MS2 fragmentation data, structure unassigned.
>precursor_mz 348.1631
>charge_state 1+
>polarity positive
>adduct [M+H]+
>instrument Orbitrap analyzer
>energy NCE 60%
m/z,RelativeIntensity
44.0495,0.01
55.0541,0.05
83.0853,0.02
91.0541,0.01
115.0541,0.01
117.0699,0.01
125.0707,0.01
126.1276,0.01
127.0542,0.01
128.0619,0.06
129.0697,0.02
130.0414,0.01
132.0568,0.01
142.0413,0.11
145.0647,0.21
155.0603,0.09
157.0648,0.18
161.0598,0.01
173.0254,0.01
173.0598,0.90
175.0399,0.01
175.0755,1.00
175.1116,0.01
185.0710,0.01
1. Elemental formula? C19H25NO3S
2. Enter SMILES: CCN(C1CCCCC1)S(=O)(=O)c1ccc(OC)c2ccccc12
3. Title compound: N-cyclohexyl-N-ethyl-4-methoxynaphthalene-1-sulfonamide
